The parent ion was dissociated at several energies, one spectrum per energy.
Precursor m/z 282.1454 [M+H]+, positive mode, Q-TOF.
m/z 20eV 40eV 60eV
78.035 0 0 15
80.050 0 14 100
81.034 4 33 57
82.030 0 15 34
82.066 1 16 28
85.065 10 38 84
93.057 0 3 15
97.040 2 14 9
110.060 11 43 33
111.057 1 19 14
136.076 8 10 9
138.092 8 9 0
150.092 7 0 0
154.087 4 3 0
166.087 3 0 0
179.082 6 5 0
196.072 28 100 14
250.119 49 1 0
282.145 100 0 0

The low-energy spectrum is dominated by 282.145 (C13H20N3O4+), the high-energy spectrum by 80.050 (C5H6N+).
1. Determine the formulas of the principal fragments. 250.119 C12H16N3O3+, 196.072 C8H10N3O3+, 111.057 C5H7N2O+, 110.060 C6H8NO+, 97.040 C4H5N2O+, 93.057 C6H7N+, 85.065 C5H9O+, 82.066 C5H8N+
2. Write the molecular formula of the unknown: C13H19N3O4
3. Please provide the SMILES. COC(C(=O)N1CC(OCc2nnc(C)o2)C1)C1CC1
4. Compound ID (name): 2-cyclopropyl-2-methoxy-1-{3-[(5-methyl-1,3,4-oxadiazol-2-yl)methoxy]azetidin-1-yl}ethan-1-one
